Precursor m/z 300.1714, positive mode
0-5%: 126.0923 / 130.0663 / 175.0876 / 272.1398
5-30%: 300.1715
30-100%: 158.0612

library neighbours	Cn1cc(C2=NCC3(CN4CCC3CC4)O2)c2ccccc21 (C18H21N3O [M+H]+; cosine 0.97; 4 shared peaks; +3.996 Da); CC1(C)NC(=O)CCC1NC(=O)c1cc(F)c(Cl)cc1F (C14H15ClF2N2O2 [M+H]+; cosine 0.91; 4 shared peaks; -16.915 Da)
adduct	[M+H]+
neutral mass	299.1634
formula	C17H21N3O2
fragments	158.0612 C10H8NO+; 126.0923 C7H12NO+
groups	amide, secondary amine, benzene ring, indole
smiles	C1OCCC1NC1CN(C(=O)c2cccc3c2ccn3C)C1
instrument	Bruker timsTOF Pro 2
collision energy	20 eV
ccs	174.9
